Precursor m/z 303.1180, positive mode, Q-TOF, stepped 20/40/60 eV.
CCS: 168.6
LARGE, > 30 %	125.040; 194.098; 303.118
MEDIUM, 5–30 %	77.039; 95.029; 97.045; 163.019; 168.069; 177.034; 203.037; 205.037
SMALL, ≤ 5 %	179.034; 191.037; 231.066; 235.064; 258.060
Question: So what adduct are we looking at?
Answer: [M+H]+
Question: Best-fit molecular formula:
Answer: C13H19FN2O3S
Question: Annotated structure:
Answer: c1c(F)cc(O)cc1CN1CCC(S(=O)(=O)NCC)C1
